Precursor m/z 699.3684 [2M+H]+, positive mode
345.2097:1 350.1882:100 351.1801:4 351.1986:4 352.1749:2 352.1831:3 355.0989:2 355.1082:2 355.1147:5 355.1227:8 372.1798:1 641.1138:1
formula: C18H24FN3O3
smiles: C(C)(C)(CNC(=O)CN1CCN(CC)C(=O)C1=O)c1ccccc1F
instrument: Bruker timsTOF Pro 2
collision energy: 20 eV
